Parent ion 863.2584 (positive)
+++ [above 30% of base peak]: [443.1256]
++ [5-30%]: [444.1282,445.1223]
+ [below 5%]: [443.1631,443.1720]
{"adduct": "[2M+Na]+", "formula": "C23H21ClN4O2", "rdbe": "15", "instrument": "Bruker timsTOF Pro 2", "collision_energy": "stepped 20/40/60 eV", "ccs": "283.8"}
